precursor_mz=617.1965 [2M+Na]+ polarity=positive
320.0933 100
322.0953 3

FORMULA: C14H19NO4S
PRECURSOR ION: C28H38N2NaO8S2+
FRAGMENTS: 320.0933 C14H19NNaO4S+
RDBE: 6
INSTRUMENT: Bruker timsTOF Pro 2
COLLISION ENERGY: 20 eV
CCS: 240.4
